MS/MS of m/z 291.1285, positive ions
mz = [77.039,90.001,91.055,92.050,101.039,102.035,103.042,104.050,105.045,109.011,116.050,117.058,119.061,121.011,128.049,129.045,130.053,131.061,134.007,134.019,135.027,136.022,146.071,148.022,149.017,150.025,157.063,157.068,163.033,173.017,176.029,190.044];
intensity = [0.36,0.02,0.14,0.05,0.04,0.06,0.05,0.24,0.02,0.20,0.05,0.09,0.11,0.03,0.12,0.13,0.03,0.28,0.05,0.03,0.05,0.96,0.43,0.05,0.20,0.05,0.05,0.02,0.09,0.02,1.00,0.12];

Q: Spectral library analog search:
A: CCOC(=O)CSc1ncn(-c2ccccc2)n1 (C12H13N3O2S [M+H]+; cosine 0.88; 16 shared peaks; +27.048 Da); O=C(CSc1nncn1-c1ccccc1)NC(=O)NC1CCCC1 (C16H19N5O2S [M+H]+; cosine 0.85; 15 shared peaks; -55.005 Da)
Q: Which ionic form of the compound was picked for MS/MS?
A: [M+H]+
Q: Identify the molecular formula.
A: C14H18N4OS
Q: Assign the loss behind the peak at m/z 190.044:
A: C5H11NO
Q: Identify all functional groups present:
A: amide; thioether; benzene ring
Q: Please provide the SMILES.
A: c1cccc(-n2cnnc2SCC(=O)NCC(C)C)c1
Q: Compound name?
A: N-(2-methylpropyl)-2-[(4-phenyl-4H-1,2,4-triazol-3-yl)sulfanyl]acetamide
Q: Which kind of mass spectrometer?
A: Bruker timsTOF Pro 2
Q: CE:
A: 60 eV
